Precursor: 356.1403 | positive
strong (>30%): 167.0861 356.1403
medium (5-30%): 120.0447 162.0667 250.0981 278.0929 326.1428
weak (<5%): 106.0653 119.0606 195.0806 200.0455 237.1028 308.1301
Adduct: [M+H]+
Formula: C22H17N3O2
Smiles: O=C(Nc1nonc1-c1ccccc1)C(c1ccccc1)c1ccccc1
Instrument: Bruker timsTOF Pro 2
Collision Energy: 20 eV
Ccs: 180.2
